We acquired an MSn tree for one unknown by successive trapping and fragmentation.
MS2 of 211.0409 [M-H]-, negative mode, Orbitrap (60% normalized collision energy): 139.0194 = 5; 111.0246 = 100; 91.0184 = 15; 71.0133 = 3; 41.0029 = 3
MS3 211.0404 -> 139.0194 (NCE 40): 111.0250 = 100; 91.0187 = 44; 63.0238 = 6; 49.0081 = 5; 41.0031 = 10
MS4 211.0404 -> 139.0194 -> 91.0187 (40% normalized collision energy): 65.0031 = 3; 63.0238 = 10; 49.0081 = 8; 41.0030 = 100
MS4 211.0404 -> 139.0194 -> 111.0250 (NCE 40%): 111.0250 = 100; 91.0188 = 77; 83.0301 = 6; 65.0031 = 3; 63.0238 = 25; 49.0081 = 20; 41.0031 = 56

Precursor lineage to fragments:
C10H8FO4- -(FH5O3)-> C10H3O- -(C4)-> C6H3O-
C10H8FO4- -(FH5O3)-> C10H3O- -(CO)-> C9H3-
{"formula": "C10H9FO4", "smiles": "O=C(O)C1CC(O)c2cc(F)ccc2O1", "name": "6-Fluoro-4-hydroxy-3,4-dihydro-2H-1-benzopyran-2-carboxylic acid"}
